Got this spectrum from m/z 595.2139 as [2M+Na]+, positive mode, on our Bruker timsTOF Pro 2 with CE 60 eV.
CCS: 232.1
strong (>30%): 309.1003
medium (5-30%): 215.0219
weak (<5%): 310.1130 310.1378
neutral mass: 286.1118
formula: C16H15FN2O2
name: 6-fluoro-N-[(1S,4R)-4-(hydroxymethyl)cyclopent-2-en-1-yl]quinoline-8-carboxamide
smiles: n1cccc2cc(F)cc(C(=O)NC3C=CC(CO)C3)c12
